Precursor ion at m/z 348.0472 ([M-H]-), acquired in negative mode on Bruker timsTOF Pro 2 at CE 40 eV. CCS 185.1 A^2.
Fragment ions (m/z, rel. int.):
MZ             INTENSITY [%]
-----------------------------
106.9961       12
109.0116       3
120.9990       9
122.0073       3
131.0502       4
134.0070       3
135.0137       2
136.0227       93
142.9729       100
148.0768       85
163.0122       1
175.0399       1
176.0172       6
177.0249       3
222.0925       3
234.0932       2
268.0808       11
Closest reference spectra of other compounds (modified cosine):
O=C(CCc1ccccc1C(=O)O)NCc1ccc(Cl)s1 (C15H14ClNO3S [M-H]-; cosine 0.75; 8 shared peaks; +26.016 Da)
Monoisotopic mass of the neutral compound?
349.0539
Candidate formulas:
C17H16ClNO3S (+1.5 ppm), C15H18ClF2NS2 (+2.2 ppm), C18H9ClFN5 (+4.1 ppm), C18H6F3N5 (-8.7 ppm); 109 CHNOPSFCl formulas within 10 ppm
Molecular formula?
C17H16ClNO3S
Structure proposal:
O=C(O)c1ccc(CCC(=O)N2CCc3sc(Cl)cc3C2)cc1
